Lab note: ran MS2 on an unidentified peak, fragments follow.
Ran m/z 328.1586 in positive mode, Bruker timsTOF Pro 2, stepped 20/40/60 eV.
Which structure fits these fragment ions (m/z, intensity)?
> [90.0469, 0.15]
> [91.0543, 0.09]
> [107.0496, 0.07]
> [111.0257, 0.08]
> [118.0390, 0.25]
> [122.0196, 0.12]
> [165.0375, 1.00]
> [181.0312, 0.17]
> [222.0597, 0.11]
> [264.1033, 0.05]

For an [M+H]+ ion, the uncharged species has mass 328.1586 - 1.0073 = 327.1513 Da.
10 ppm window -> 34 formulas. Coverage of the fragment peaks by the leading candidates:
C15H23FN3O2P +0.4 ppm, 82%
C16H25NO4S +2.7 ppm, 88%
C14H22FN5OS -4.8 ppm, 83%
C13H21N5O5 -9.0 ppm, 80%
C9H17F4N9 -9.1 ppm, 77%
Scoring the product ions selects C16H25NO4S (mass error +2.7 ppm, RDBE 5).
Fragments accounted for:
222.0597 C11H12NO2S+, loss of C5H14O2
181.0312 C9H9O2S+, loss of C7H17NO2
111.0257 C6H7S+, loss of C10H19NO4
107.0496 C7H7O+, loss of C9H19NO3S
91.0543 C7H7+, loss of C9H19NO4S; benzyl/tropylium
90.0469 C7H6+, loss of C9H20NO4S
Structural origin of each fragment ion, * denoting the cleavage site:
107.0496 *c1ccccc1OC
91.0543 *Cc1ccccc1*
90.0469 *Cc1ccccc1*
Pretty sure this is N-[2-(2-methoxyphenyl)ethyl]-N-methyl-1-(oxan-4-yl)methanesulfonamide, C16H25NO4S, SMILES COc1ccccc1CCN(C)S(=O)(=O)CC1CCOCC1.
